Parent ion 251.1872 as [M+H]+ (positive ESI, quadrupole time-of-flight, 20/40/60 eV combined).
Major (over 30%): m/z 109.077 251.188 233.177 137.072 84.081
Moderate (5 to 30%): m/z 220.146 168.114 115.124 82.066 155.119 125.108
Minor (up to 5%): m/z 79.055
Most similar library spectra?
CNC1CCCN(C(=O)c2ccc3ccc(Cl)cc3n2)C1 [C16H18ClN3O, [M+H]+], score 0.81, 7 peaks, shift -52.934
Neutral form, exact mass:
250.1794
Which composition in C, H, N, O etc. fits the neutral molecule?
C13H22N4O
Structure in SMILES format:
CNC1CCCN(C(=O)Cn2nc(C)cc2C)C1
What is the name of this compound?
2-(3,5-dimethyl-1H-pyrazol-1-yl)-1-[3-(methylamino)piperidin-1-yl]ethan-1-one
